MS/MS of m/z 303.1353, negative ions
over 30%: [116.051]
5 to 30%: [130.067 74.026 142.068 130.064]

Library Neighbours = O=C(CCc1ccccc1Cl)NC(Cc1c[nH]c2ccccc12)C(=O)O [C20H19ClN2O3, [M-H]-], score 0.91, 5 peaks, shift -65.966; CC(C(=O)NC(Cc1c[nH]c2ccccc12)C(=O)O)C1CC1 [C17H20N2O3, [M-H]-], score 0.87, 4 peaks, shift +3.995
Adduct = [M-H]-
Neutral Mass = 304.1423
Formula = C16H20N2O4
Precursor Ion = C16H19N2O4-
Diagnostic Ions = 74.026 = glycinate
Smiles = CC(C)OCC(=O)NC(Cc1c[nH]c2ccccc12)C(=O)O
Instrument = Bruker timsTOF Pro 2
Collision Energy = 60 eV
Ccs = 169.1
